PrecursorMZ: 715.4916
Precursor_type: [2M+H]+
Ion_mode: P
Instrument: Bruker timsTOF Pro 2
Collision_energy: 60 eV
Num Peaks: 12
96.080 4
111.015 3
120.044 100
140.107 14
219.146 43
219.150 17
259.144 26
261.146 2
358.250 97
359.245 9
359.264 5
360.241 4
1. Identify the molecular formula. C21H31N3O2
2. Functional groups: amide; secondary amine; benzene ring; piperidine
3. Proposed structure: O=C(CCC1CCNCC1)Nc1ccc(C(=O)N2CCCCCC2)cc1
